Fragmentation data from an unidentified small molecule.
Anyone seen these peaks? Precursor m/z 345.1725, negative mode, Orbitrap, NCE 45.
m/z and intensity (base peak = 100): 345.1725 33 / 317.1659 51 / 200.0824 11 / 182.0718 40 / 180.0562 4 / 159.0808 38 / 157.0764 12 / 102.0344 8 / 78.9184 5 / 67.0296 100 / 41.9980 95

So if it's [M-H]-, the molecule itself is 345.1725 + 1.0073 = 346.1798 Da.
Formula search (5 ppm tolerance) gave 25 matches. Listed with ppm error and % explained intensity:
C21H22N4O +1.2 ppm, 99%
C18H23FN4O2 -2.1 ppm, 99%
C9H25F2N8O2P -2.4 ppm, 96%
Equal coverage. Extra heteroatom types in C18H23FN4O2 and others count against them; C21H22N4O stands (+1.2 ppm, RDBE 13).
Fragment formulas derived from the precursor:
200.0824 C11H10N3O-, loss of C10H11N
182.0718 C11H8N3-, loss of C10H13NO
157.0764 C10H9N2-, loss of C11H12N2O
67.0296 C3H3N2-, loss of C18H18N2O
41.9980 CNO-, loss of C20H21N3; cyanate
Fragment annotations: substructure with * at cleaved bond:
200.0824 *NC(=O)c1cccc(Cn2cccn2)c1
157.0764 *c1cccc(Cn2cccn2)c1
67.0296 *n1cccn1
ID: CC(C)c1ccc(C=NNC(=O)c2cccc(Cn3cccn3)c2)cc1  FORMULA: C21H22N4O
